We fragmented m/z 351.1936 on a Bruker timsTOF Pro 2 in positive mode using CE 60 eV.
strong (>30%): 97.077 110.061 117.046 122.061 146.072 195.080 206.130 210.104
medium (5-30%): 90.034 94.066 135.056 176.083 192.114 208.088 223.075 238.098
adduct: [M+H]+
candidate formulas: C16H31FN2OS2 (+0.4 ppm), C19H22N6O (+2.3 ppm), C16H26N6OS (-7.3 ppm), C18H29F3OS (-8.0 ppm), C21H31ClS (+8.1 ppm); 41 CHNOPSFCl formulas within 10 ppm
formula: C19H22N6O
precursor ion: C19H23N6O+
smiles: Cc1nc(N2CCC(c3cc(O)nc(N4CCCC4)n3)C2)ccc1C#N
